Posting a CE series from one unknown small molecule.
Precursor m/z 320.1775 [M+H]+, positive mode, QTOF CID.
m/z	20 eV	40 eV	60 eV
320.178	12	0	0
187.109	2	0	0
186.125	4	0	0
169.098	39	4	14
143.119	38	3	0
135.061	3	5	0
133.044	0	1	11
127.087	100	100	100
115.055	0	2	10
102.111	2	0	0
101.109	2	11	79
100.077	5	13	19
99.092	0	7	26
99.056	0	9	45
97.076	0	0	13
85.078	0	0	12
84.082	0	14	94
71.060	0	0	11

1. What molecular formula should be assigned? C17H22FN3O2
2. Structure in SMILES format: CC(=O)N1CCCN(C(=O)NC2CC2c2cccc(F)c2)CC1
